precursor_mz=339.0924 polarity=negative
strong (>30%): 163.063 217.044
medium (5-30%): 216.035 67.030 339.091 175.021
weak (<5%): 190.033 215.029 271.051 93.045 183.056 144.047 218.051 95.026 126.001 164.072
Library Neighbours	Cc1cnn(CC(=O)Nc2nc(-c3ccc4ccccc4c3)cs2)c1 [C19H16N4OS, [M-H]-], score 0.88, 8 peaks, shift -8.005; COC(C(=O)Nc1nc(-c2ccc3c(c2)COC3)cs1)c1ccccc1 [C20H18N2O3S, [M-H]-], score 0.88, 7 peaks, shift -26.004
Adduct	[M-H]-
Neutral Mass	340.0994
Candidate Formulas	C17H16N4O2S (+0.8 ppm), C14H17FN4O3S (-2.5 ppm), C12H11F3N8O (-3.3 ppm), C14H15ClF2N6 (-5.3 ppm), C13H22ClFN2O3S (-7.9 ppm); 91 CHNOPSFCl formulas within 10 ppm
Formula	C17H16N4O2S
Fragments	217.044 C11H9N2OS-, 216.035 C11H8N2OS-, 215.029 C11H7N2OS-, 190.033 C10H8NOS-, 67.030 C3H3N2-
Groups	amide; benzene ring; imidazole; thiazole
Smiles	c1cn(C(C)C(=O)Nc2nc(-c3ccc4c(c3)CCO4)cs2)cn1
Instrument	Bruker timsTOF Pro 2
Collision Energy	40 eV
Ccs	189.2
